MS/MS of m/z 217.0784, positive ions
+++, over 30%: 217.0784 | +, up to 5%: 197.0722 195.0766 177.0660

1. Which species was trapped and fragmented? [M+H]+
2. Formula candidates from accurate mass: C9H10F2N2O2 (+0.4 ppm), C14H13Cl (+2.5 ppm), C11H14ClFO (-2.8 ppm); 7 CHNOPSFCl formulas within 5 ppm
3. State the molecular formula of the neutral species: C9H10F2N2O2
4. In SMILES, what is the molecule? C1CCCn2c1nc(C(F)F)c2C(=O)O
5. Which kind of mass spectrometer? Orbitrap ID-X
6. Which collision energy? NCE 20
